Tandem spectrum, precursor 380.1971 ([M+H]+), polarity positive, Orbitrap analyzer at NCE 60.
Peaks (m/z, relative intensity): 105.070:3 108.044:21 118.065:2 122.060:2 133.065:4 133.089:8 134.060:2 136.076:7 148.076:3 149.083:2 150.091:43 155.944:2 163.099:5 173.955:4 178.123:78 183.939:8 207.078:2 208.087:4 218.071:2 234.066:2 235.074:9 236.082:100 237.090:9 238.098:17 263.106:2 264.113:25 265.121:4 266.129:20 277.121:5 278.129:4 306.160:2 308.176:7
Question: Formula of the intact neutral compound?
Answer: C22H25N3O3
Question: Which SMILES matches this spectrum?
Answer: CCCN(c1ccc(OCC)cc1)c1nc(C(=O)OCC)nc2ccccc12
